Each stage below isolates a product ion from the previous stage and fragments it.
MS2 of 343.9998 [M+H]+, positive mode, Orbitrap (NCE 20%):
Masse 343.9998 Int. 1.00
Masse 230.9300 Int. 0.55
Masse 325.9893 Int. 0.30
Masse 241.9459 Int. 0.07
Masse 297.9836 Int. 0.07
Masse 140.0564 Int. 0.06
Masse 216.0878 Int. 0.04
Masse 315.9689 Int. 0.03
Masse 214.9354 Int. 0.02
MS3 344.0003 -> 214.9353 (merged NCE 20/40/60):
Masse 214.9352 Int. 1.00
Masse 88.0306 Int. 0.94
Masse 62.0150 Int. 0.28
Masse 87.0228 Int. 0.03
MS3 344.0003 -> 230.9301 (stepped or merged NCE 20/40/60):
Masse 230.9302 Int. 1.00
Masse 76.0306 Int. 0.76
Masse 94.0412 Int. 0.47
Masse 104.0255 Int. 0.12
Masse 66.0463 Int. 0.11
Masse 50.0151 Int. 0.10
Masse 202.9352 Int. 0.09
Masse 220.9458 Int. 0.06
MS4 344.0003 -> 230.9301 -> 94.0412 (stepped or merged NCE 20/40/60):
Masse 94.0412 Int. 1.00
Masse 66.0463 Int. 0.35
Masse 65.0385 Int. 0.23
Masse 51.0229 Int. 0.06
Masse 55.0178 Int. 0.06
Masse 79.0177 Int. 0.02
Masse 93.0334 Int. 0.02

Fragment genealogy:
C10H11IN5O+ -(C3H7N5O)-> C7H4I+
C10H11IN5O+ -(C3H7N5)-> C7H4IO+
1. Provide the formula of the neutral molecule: C10H10IN5O
2. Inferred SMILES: CCn1nnc(NC(=O)c2ccccc2I)n1
